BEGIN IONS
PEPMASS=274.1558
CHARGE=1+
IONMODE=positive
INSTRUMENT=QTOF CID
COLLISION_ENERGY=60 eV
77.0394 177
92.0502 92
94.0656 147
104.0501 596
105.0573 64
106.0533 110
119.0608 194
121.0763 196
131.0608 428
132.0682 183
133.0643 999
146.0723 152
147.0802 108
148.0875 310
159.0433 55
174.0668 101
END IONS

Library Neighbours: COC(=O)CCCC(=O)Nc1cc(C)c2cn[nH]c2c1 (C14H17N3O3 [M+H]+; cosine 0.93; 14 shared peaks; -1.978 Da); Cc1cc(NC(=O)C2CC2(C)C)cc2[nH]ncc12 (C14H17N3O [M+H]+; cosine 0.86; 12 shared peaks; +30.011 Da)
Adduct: [M+H]+
Formula: C15H19N3O2
Fragments: 148.0875 C8H10N3+, 131.0608 C8H7N2+, 119.0608 C7H7N2+
Smiles: Cc1cc(NC(=O)C2OC(C)CC2C)cc2[nH]ncc12
